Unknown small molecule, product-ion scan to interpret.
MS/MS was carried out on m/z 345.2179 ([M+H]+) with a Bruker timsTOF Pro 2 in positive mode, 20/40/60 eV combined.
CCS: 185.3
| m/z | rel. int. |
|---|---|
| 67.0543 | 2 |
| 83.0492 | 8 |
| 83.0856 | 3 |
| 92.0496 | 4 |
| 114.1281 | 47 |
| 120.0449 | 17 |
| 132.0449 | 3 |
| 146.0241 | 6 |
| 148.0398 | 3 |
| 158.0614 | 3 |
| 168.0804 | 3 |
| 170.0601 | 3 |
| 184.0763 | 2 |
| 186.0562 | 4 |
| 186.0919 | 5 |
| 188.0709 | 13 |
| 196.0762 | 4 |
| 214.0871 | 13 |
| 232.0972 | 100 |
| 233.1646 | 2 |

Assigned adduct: [M+H]+. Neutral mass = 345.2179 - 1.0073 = 344.2106 Da.
Accurate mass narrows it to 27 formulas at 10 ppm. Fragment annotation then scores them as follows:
C20H28N2O3 +1.8 ppm, 94%
C10H26F2N8O3 +3.0 ppm, 76%
C15H29ClN6O +4.3 ppm, 76%
C14H29N6O2P +4.8 ppm, 78%
C20H28N2O3 is favoured by the fragmentation data (+1.8 ppm; RDBE 8).
Assign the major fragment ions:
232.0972 C13H14NO3+, loss of C7H15N
214.0871 C13H12NO2+, loss of C7H17NO
188.0709 C11H10NO2+, loss of C9H19NO
146.0241 C8H4NO2+, loss of C12H25NO
120.0449 C7H6NO+, loss of C13H23NO2
114.1281 C7H16N+, loss of C13H13NO3
83.0492 C5H7O+, loss of C15H22N2O2
Formula C20H28N2O3 - structure CN(C(=O)c1ccccc1NC(=O)C1CCOCC1)C1CCCCC1.
